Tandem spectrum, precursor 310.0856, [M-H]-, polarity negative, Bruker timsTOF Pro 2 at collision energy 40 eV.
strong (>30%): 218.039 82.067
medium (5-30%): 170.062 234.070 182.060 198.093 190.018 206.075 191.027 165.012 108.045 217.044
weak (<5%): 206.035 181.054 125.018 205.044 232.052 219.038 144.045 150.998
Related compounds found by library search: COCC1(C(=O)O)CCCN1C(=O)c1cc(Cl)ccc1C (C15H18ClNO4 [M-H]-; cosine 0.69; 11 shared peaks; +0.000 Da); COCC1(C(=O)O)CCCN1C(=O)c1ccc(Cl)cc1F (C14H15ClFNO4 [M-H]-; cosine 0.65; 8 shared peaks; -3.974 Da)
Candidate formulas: C15H18ClNO4 (+1.4 ppm), C13H17N3O4S (-3.5 ppm), C8H14F5N3O4 (+7.8 ppm), C13H17ClF3NO2 (+9.3 ppm); 50 CHNOPSFCl formulas within 10 ppm
What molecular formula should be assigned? C15H18ClNO4
How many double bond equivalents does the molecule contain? 7
Q: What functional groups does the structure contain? carboxylic acid, amide, methoxy, benzene ring, pyrrolidine, aryl chloride
Which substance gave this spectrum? 1-(3-chloro-2-methylbenzoyl)-2-(methoxymethyl)pyrrolidine-2-carboxylic acid
Write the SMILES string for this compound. O=C(c1cccc(Cl)c1C)N1CCCC1(COC)C(=O)O
